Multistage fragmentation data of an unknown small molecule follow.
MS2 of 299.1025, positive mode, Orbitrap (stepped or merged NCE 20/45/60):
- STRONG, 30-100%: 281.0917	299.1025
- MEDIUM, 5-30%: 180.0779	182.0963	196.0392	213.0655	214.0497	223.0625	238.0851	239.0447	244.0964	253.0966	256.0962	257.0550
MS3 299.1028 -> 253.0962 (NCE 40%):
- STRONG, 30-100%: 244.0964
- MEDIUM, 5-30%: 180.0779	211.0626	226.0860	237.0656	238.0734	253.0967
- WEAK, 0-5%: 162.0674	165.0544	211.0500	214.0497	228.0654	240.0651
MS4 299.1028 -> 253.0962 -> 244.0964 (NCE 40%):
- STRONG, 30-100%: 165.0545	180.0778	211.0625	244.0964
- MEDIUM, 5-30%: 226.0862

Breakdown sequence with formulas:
C16H15N2O4+ -(CH2O2)-> C15H13N2O2+
Ionization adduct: [M+H]+. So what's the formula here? C16H14N2O4. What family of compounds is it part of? Benzopyrans / 1-benzopyrans. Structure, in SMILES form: CC(C)c1ccc2oc3nc(N)c(C(=O)O)cc3c(=O)c2c1. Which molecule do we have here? amlexanox.
